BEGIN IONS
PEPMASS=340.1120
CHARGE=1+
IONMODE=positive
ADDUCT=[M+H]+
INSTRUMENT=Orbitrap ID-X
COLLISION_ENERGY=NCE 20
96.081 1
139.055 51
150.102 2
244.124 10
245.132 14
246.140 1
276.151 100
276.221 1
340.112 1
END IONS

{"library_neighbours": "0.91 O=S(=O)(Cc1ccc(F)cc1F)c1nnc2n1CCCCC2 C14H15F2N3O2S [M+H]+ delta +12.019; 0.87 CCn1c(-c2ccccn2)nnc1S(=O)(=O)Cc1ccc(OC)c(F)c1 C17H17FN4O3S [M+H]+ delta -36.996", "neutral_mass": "339.1053", "formula": "C15H18FN3O3S", "fragments": "139.055 C8H8FO+", "smiles": "COc1ccc(CS(=O)(=O)c2nnc3n2CCCCC3)cc1F"}
